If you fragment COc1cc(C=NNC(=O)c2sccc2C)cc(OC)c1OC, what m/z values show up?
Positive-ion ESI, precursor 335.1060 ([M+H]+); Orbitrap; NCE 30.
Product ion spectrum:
pk 99.0261 84
pk 125.0053 999
pk 139.0751 39
pk 142.0319 53
pk 152.0465 38
pk 167.0272 23
pk 167.0701 117
pk 185.0807 89
pk 194.0809 217
pk 237.0868 66
pk 335.1057 51
